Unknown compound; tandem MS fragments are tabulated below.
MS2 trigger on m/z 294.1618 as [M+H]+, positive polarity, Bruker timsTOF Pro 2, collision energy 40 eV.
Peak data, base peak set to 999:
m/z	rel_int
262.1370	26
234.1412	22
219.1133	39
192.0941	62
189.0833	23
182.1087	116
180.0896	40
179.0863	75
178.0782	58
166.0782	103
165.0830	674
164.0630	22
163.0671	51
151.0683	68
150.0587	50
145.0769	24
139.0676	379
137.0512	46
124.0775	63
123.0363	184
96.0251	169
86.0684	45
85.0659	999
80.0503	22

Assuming [M+H]+, what neutral mass results? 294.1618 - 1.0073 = 293.1545 Da.
Elemental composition C15H20FN3O2 (+1.9 ppm, RDBE 7), picked from 14 formulas within 10 ppm.
Working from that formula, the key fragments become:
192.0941 C10H11FN3+, loss of C5H10O2
182.1087 C9H13FN3+, loss of C6H8O2
166.0782 C8H9FN3+, loss of C7H12O2
165.0830 C9H10FN2+, loss of C6H11NO2
151.0683 C8H8FN2+, loss of C7H13NO2
139.0676 C7H8FN2+, loss of C8H13NO2
123.0363 C6H4FN2+, loss of C9H17NO2
96.0251 C5H3FN+, loss of C10H18N2O2
85.0659 C5H9O+, loss of C10H12FN3O
Assign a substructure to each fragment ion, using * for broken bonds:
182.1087 *N1CCN(c2cccc(F)n2)CC1
165.0830 *CCN(CC*)c1cccc(F)n1
96.0251 *c1cccc(F)n1
85.0659 *C1(OC)CCC1
The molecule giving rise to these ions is n1c(F)cccc1N1CCN(C(=O)C2(OC)CCC2)CC1 (C15H20FN3O2).
